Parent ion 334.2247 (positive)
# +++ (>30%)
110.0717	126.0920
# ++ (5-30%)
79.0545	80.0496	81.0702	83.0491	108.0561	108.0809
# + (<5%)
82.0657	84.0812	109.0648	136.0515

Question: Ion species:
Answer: [M+H]+
Question: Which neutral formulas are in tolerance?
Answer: C16H32ClN3O2 (-2.6 ppm), C17H27N5O2 (+2.8 ppm), C12H28ClN9 (+5.4 ppm); 12 CHNOPSFCl formulas within 10 ppm
Question: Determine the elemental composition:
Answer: C17H27N5O2
Question: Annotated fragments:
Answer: 126.0920 C7H12NO+, 110.0717 C5H8N3+, 108.0809 C7H10N+, 108.0561 C5H6N3+, 83.0491 C5H7O+, 81.0702 C6H9+, 80.0496 C5H6N+, 79.0545 C6H7+
Question: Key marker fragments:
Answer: 84.0812 = tetrahydropyridinium (piperidine type)
Question: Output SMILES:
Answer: CC(C)CNC(=O)N1CCCC(CC(=O)N2CCn3nccc32)C1
Question: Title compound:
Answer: N-(2-methylpropyl)-3-(2-oxo-2-{1H,2H,3H-pyrazolo[1,5-a]imidazol-1-yl}ethyl)piperidine-1-carboxamide
Question: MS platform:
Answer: Bruker timsTOF Pro 2
Question: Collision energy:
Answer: 60 eV
Question: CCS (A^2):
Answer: 184.2
